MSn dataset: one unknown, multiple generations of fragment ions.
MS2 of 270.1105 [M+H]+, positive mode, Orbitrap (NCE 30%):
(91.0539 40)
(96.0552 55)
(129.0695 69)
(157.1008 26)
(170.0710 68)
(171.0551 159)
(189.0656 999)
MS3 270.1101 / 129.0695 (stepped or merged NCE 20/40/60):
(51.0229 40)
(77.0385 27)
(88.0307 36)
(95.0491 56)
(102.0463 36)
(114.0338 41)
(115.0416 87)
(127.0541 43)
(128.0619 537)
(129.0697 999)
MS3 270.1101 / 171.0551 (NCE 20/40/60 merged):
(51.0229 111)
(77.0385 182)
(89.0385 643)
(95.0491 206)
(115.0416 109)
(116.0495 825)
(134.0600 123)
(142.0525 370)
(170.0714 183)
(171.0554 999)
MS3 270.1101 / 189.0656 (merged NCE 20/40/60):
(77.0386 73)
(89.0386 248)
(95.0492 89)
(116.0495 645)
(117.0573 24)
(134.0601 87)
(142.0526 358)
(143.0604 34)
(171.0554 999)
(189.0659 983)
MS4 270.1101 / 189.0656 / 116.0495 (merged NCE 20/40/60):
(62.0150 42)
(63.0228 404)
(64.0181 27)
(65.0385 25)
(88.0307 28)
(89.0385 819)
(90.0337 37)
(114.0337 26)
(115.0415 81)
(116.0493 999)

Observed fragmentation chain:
C12H12N7O+, minus C2H5N5 gives C10H7N2O+
formula	C12H11N7O
smiles	O=C(NCc1nn[nH]n1)c1ccn(-c2ccccc2)n1
